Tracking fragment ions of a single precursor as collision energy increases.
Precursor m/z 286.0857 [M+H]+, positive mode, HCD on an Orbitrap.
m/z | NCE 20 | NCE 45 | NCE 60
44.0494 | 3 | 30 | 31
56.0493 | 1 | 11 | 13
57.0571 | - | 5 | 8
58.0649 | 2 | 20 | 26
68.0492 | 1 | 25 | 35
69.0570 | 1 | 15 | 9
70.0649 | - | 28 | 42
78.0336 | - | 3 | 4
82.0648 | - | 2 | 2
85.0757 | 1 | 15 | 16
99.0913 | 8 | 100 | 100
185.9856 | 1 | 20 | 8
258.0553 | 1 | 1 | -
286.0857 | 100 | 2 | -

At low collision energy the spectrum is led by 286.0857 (C11H16N3O4S+); at high energy, 99.0913 (C5H11N2+) takes over.
Fragments: 185.9856 C6H4NO4S+; 99.0913 C5H11N2+; 85.0757 C4H9N2+; 70.0649 C4H8N+; 69.0570 C4H7N+; 68.0492 C4H6N+; 58.0649 C3H8N+; 56.0493 C3H6N+
Formula: C11H15N3O4S
Smiles: O=[N+]([O-])c1ccccc1S(=O)(=O)N1CCCNCC1
